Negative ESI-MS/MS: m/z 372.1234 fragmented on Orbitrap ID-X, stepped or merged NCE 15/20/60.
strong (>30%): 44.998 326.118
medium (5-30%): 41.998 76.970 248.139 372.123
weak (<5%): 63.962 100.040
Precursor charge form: [M+HCOO]-. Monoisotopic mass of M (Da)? 327.1253. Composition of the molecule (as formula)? C14H21N3O4S. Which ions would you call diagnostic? 41.998 = cyanate. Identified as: 1-{[3-(N-methylmethanesulfonamido)phenyl]methyl}-3-(3-methyloxetan-3-yl)urea. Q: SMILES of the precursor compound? c1(N(C)S(C)(=O)=O)cccc(CNC(=O)NC2(C)COC2)c1.
